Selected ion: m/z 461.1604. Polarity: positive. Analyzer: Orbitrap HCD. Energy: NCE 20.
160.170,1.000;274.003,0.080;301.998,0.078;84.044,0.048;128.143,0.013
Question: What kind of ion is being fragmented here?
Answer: [M+H]+
Question: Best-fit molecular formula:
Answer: C21H30Cl2N2O5
Question: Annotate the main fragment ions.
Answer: 301.998 C12H10Cl2NO4+, 274.003 C11H10Cl2NO3+, 160.170 C9H22NO+, 84.044 C4H6NO+
Question: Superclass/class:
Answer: Organic acids and derivatives > Carboxylic acids and derivatives > Amino acids, peptides, and analogues
Question: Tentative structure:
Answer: CCCCCN(CCCOC)C(=O)C(CCC(=O)O)NC(=O)c1ccc(Cl)c(Cl)c1
Question: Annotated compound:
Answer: Loxiglumide
